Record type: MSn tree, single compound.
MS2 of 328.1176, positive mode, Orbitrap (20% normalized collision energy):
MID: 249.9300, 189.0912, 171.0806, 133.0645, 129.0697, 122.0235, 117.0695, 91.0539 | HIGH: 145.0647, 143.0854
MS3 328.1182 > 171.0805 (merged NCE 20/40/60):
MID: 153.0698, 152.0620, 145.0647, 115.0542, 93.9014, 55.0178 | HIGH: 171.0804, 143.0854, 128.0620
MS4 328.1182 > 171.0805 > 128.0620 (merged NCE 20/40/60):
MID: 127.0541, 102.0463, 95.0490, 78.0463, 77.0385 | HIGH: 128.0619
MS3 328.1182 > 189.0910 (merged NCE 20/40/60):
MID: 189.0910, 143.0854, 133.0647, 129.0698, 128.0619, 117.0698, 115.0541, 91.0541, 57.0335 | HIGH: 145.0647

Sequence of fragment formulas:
C18H18NO5+ -(C6H7NO4)-> C12H11O+ -(C2H3O)-> C10H8+
C18H18NO5+ -(C6H5NO3)-> C12H13O2+
What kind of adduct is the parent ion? [M+H]+. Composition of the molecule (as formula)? C18H17NO5. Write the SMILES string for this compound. O=C1OC(COc2ccccc2[N+](=O)[O-])CC1Cc1ccccc1. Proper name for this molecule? 3BDO.
